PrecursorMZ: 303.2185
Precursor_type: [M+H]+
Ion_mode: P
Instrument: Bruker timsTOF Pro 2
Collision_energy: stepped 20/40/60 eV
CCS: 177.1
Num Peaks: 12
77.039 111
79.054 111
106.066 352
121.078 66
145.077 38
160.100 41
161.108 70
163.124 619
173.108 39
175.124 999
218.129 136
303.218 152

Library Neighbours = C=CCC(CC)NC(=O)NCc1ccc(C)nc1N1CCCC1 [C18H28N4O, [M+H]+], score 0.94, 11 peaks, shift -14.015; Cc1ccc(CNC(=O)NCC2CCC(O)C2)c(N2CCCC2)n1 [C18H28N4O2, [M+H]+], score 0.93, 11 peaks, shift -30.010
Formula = C17H26N4O
Fragments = 218.129 C12H16N3O+; 175.124 C11H15N2+; 163.124 C10H15N2+; 161.108 C10H13N2+; 160.100 C10H12N2+; 121.078 C7H9N2+; 106.066 C7H8N+; 77.039 C6H5+
Name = 1-{[6-methyl-2-(pyrrolidin-1-yl)pyridin-3-yl]methyl}-3-(1-methylcyclobutyl)urea
Smiles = C1CCCN1c1nc(C)ccc1CNC(=O)NC1(C)CCC1
